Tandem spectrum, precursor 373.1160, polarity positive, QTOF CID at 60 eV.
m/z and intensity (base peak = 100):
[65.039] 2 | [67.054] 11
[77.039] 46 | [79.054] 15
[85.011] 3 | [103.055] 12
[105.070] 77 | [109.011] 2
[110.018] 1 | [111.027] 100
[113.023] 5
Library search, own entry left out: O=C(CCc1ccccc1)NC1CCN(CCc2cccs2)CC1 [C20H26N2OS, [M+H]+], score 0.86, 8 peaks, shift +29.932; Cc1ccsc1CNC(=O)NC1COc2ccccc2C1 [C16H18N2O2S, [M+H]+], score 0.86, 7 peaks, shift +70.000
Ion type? [M+H]+
MolecularFormula: C18H20N4OS2
Which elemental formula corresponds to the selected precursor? C18H21N4OS2+
Structure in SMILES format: Cc1ccccc1CNC(=O)CSc1nncn1CCc1cccs1
Name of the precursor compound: N-[(2-methylphenyl)methyl]-2-({4-[2-(thiophen-2-yl)ethyl]-4H-1,2,4-triazol-3-yl}sulfanyl)acetamide
